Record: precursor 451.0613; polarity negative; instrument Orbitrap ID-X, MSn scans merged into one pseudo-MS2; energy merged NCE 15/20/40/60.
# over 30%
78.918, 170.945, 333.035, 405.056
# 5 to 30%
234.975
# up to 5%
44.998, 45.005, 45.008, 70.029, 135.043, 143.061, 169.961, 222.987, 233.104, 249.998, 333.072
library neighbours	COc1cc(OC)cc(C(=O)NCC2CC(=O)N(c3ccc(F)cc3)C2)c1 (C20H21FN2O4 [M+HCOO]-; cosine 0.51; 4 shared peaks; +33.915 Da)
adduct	[M+HCOO]-
neutral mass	406.0641
formula	C17H19BrN4O3
diagnostic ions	78.918 = bromide
groups	amide; benzene ring; pyrazole; aryl bromide
smiles	CC(Oc1ccc(Br)cc1)C(=O)Nc1cnn(CC(=O)NC2CC2)c1
